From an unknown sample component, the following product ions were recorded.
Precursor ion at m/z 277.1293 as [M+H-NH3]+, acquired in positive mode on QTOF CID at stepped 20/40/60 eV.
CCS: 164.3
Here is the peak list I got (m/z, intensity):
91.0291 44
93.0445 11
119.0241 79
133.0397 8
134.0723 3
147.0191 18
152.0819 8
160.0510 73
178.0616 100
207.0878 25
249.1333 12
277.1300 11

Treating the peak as [M+H-NH3]+ leaves a neutral of 277.1293 + 16.0193 = 293.1486 Da.
The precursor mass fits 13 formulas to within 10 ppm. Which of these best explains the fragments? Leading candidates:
C11H21F2N5S 0.0 ppm, 15%
C13H19N5O3 -0.7 ppm, 97%
C8H20ClN9O +2.2 ppm, 45%
C11H18F3N5O +7.6 ppm, 18%
C11H16FN9 -9.2 ppm, 15%
Best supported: C13H19N5O3, mass error -0.7 ppm, RDBE 7.
Major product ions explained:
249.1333 C12H17N4O2+, loss of carbon monoxide (CO)
207.0878 C9H11N4O2+, loss of C4H6O
178.0616 C8H8N3O2+, loss of C5H9NO
160.0510 C8H6N3O+, loss of C5H11NO2
147.0191 C7H3N2O2+, loss of C6H14N2O
119.0241 C6H3N2O+, loss of C7H14N2O2
91.0291 C5H3N2+, loss of C8H14N2O3
Parts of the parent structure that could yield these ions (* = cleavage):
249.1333 *C(C)(C)CNC(=O)Nc1cccc(C(=O)NC)n1
207.0878 *CNC(=O)Nc1cccc(C(=O)NC)n1
178.0616 *C(=O)Nc1cccc(C(=O)NC)n1
147.0191 *C(=O)Nc1cccc(C(*)=O)n1
Verdict: CNC(=O)c1cccc(NC(=O)NCC(C)(C)C(N)=O)n1 (formula C13H19N5O3).
